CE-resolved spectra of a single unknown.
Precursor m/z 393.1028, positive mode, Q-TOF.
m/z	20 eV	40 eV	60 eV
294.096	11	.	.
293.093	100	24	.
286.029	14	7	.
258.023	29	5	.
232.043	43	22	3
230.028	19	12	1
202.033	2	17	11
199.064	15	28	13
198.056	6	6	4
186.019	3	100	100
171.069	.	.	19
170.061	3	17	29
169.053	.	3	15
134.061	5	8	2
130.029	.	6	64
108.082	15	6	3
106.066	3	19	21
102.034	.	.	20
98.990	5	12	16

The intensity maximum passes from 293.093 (C17H13N2O3+) at low energy to 186.019 (C10H4NO3+) at high energy.
Adduct: [M+H]+
Fragments: 293.093 C17H13N2O3+, 286.029 C13H8N3O3S+, 186.019 C10H4NO3+, 130.029 C8H4NO+, 108.082 C7H10N+, 106.066 C7H8N+, 102.034 C7H4N+
Formula: C20H16N4O3S
Smiles: c1(C(=O)Nc2ccc(C)cc2)oc2ccccc2c1NC(=O)c1snnc1C
